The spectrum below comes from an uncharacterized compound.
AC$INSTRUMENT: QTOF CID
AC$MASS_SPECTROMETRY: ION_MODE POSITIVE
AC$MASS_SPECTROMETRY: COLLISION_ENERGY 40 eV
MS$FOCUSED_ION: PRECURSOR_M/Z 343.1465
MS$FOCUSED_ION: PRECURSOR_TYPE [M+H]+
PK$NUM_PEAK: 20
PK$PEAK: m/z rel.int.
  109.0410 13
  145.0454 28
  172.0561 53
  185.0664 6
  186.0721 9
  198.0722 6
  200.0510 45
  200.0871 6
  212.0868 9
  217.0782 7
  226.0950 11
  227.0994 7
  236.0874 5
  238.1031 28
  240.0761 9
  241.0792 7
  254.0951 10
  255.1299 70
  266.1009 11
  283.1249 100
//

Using [M+H]+, the arithmetic 343.1465 - 1.0073 gives 342.1392 Da for M.
Candidate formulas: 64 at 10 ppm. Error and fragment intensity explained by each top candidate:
C11H18N8O5 -2.3 ppm, 89%
C10H21F2N6O3P +3.3 ppm, 93%
C19H19FN2O3 +3.7 ppm, 94%
Note: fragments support C19H19FN2O3 best. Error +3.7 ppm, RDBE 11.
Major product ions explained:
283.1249 C17H16FN2O+, loss of C2H4O2
255.1299 C16H16FN2+, loss of C3H4O3
186.0721 C12H9FN+, loss of C7H11NO3
172.0561 C11H7FN+, loss of C8H13NO3
145.0454 C10H6F+, loss of C9H14N2O3
Identified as c1(C(=O)NC2CCCC2c2ccc(F)cc2)ccnc(C(=O)OC)c1 (molecular formula C19H19FN2O3).
